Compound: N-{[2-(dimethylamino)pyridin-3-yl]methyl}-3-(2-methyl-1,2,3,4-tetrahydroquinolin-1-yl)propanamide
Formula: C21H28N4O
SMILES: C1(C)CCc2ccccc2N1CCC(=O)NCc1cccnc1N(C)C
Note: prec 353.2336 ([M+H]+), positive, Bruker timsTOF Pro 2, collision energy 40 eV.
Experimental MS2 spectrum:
160.1130|100
145.0897|3
135.0924|17
132.0816|3
130.0658|4
123.0925|3
118.0659|11
